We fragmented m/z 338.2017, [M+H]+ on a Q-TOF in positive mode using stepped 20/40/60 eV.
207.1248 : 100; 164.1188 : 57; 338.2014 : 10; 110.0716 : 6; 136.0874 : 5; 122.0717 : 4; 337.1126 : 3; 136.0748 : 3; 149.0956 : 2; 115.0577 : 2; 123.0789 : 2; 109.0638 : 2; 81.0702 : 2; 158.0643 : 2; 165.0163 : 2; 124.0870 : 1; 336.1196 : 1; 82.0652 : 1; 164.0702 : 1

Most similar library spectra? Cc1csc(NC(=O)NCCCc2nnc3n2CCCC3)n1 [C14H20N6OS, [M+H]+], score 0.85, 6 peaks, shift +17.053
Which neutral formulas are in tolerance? C16H27N5OS (+2.3 ppm), C15H32ClN3OS (-3.1 ppm), C18H28ClN3O (+6.9 ppm); 23 CHNOPSFCl formulas within 10 ppm
MolecularFormula: C16H27N5OS
Assign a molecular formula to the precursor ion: C16H28N5OS+
Which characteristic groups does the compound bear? urea, thioether
Annotated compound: 2,6-dimethyl-N-(2-methyl-1-{5H,6H,7H-pyrrolo[2,1-c][1,2,4]triazol-3-yl}propyl)thiomorpholine-4-carboxamide
Top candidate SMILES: CC1CN(C(=O)NC(c2nnc3n2CCC3)C(C)C)CC(C)S1
